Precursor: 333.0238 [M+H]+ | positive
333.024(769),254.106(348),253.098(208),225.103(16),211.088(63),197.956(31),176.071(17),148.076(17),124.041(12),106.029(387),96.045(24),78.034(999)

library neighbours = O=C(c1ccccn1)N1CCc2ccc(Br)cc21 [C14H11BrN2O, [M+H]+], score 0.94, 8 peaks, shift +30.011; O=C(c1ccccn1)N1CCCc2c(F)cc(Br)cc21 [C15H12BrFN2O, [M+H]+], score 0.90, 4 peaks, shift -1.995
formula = C15H13BrN2O2
rdbe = 10
name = 6-bromo-2-methyl-4-(pyridine-2-carbonyl)-3,4-dihydro-2H-1,4-benzoxazine
smiles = CC1CN(C(=O)c2ccccn2)c2cc(Br)ccc2O1
instrument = Bruker timsTOF Pro 2
collision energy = stepped 20/40/60 eV
ccs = 165.5
